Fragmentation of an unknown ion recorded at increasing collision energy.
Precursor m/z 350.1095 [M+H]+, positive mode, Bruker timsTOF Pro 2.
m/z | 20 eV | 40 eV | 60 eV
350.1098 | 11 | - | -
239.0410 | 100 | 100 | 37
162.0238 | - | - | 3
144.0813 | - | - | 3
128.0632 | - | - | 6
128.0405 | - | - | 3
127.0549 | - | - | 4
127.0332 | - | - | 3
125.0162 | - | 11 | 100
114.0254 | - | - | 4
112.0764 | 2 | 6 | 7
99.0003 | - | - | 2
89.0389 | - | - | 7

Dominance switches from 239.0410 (C11H12ClN2S+) to 125.0162 (C5H5N2S+) across the collision energy range.
1. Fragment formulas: 239.0410 C11H12ClN2S+; 125.0162 C5H5N2S+
2. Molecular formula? C17H20ClN3OS
3. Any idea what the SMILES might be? Cc1nc(NC(=O)C2CCC(N)C2)sc1Cc1cccc(Cl)c1
